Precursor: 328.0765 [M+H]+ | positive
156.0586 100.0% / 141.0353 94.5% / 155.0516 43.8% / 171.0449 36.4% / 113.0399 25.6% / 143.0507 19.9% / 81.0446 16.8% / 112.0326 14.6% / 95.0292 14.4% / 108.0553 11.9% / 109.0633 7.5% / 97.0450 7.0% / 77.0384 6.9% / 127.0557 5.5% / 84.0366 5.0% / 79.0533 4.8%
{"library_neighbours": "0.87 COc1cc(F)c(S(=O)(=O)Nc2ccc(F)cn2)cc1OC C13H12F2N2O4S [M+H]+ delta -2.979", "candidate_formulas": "C11H8F3N7O2 (+0.2 ppm), C13H14FN3O4S (+1.0 ppm), C10H19Cl2N5OS (+1.5 ppm), C10H12F3N3O6 (+4.3 ppm), C21H13NOS (-7.8 ppm); 77 CHNOPSFCl formulas within 10 ppm", "formula": "C13H14FN3O4S", "fragments": "143.0507 C7H8FO2+; 141.0353 C7H6FO2+; 113.0399 C6H6FO+; 95.0292 C6H4F+; 81.0446 C4H5N2+", "smiles": "COc1cc(F)c(S(=O)(=O)N(C)c2cnccn2)cc1OC", "instrument": "Bruker timsTOF Pro 2", "collision_energy": "40 eV", "ccs": "168.2"}
